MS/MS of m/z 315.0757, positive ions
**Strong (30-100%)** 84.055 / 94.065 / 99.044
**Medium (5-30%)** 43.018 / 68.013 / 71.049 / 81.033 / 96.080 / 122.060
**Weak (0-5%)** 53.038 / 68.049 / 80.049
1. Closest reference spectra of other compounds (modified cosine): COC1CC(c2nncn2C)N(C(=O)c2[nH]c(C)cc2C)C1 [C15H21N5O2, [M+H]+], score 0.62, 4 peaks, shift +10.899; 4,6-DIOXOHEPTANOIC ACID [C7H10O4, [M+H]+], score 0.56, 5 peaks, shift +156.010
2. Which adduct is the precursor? [M]+
3. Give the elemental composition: C11H15N4O5S+
4. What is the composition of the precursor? C11H15N4O5S+
5. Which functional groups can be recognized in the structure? carboxylic acid; lactam; sulfone
6. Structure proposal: C[n+]1ccn(CC2(C)C(C(=O)O)N3C(=O)CC3S2(=O)=O)n1
7. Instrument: Orbitrap ID-X
8. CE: 60% (normalized)
